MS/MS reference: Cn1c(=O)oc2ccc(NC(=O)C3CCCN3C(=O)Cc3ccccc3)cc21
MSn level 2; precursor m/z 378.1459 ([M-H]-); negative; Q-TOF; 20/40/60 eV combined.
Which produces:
strong (>30%): 260.105
medium (5-30%): 163.051 135.056
weak (<5%): 378.147 214.088
Ion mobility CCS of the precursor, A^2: 196.2
